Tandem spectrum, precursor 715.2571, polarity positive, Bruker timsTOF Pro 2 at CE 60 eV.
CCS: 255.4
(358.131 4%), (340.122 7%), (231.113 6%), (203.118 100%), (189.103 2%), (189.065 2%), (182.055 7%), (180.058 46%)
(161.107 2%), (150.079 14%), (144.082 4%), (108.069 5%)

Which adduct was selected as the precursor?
[2M+H]+
From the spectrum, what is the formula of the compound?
C19H20ClN3O2
Assign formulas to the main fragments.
340.122 C19H19ClN3O+; 231.113 C13H15N2O2+; 203.118 C12H15N2O+; 180.058 C10H11ClN+; 108.069 C6H8N2+
Equivalents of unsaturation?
11
Translate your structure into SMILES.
CC(=O)Nc1ccc(NC2CCCN(c3ccccc3Cl)C2=O)cc1
